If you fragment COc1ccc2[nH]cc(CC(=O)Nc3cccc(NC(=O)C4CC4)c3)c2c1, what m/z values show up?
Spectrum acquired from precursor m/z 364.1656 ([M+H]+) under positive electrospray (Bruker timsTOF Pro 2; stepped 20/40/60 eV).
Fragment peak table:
109.076 7
117.058 9
145.053 19
160.076 100
177.103 14
228.102 5
364.166 3
CCS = 191.9
